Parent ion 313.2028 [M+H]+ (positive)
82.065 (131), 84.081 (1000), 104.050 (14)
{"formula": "C18H24N4O", "fragments": "84.081 C5H10N+, 82.065 C5H8N+", "smiles": "C1CCC(C(=O)Nc2cnn(-c3ccccc3)c2C(C)C)N1C", "instrument": "Bruker timsTOF Pro 2", "collision_energy": "60 eV", "ccs": "178.7"}
